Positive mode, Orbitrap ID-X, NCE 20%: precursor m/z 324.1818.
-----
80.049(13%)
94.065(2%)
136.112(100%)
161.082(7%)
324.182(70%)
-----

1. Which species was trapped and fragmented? [M+H]+
2. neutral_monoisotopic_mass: 323.1746
3. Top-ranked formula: C18H21N5O
4. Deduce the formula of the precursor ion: C18H22N5O+
5. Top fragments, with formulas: 161.082 C8H9N4+, 136.112 C9H14N+, 80.049 C5H6N+
6. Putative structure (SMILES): CC(C)CC(C(=O)Nc1cccc(-c2ncn[nH]2)c1)n1cccc1
